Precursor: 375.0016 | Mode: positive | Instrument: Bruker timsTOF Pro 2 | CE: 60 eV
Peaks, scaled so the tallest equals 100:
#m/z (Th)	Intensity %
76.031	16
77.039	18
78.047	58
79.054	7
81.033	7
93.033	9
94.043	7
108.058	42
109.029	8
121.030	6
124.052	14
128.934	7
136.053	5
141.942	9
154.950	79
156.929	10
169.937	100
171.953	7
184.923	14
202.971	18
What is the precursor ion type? [M+H]+. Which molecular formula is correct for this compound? C13H15BrN2O4S. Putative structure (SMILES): COc1cc(S(=O)(=O)n2nc(C)cc2C)c(OC)cc1Br. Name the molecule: 1-(4-bromo-2,5-dimethoxybenzenesulfonyl)-3,5-dimethyl-1H-pyrazole.
